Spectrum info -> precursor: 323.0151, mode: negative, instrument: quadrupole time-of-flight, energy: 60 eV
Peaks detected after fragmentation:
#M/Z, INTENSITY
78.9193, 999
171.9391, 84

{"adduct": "[M-H]-", "formula": "C12H13BrN4O2", "smiles": "Cc1cc(NC(=O)Cn2cc(Br)ccc2=O)n(C)n1"}
